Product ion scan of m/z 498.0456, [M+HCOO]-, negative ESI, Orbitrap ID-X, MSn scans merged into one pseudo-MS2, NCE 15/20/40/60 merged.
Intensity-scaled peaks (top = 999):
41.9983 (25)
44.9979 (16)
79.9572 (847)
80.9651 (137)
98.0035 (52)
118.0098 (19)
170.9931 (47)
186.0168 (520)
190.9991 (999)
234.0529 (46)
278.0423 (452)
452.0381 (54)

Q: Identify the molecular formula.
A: C18H13F6NO4S
Q: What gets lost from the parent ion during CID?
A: CH2O2 (formic acid from the adduct) to 452.0381
Q: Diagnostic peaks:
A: 79.9572 = SO3 radical anion
Q: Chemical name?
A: BAY 59-3074
Q: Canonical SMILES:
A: c1(C#N)c(Oc2cccc(OS(=O)(=O)CCCC(F)(F)F)c2)cccc1C(F)(F)F
